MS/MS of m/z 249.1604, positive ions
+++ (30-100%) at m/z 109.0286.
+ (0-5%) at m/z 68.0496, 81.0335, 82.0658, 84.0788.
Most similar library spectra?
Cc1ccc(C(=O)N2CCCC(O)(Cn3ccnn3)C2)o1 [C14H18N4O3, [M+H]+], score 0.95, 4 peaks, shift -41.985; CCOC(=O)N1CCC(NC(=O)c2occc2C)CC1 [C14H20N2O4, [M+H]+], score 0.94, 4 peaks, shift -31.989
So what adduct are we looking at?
[M+H]+
Formulas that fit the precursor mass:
C7H20N8S (-0.2 ppm), C14H20N2O2 (+2.6 ppm), C13H25ClO2 (-4.8 ppm), C7H17FN8O (+8.8 ppm); 7 CHNOPSFCl formulas within 10 ppm
What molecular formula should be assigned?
C14H20N2O2
Substructure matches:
amide; tertiary amine; piperidine; furan
Q: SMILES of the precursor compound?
Cc1occc1C(=O)NC1CCN(C2CC2)CC1
What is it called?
N-(1-cyclopropylpiperidin-4-yl)-2-methylfuran-3-carboxamide
Instrument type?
Bruker timsTOF Pro 2
Collision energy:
60 eV
Collision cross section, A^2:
155.4
